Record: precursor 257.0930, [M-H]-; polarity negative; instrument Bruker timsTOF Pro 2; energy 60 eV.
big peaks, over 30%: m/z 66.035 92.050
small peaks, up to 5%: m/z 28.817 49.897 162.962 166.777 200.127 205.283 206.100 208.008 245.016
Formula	C14H14N2O3
Smiles	c1cc(NC(=O)c2ccc[nH]2)ccc1CCC(=O)O
Name	3-[4-(1H-pyrrole-2-amido)phenyl]propanoic acid
